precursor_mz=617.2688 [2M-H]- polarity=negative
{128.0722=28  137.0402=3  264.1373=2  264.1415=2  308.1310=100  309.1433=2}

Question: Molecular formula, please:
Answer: C16H20FNO4
Question: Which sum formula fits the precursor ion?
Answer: C32H39F2N2O8-
Question: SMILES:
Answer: C(Cc1ccc(OC)c(F)c1)C(=O)N1CCC(C(=O)O)CC1
Question: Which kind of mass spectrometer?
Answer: Bruker timsTOF Pro 2
Question: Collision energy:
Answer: stepped 20/40/60 eV
Question: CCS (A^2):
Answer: 243.6
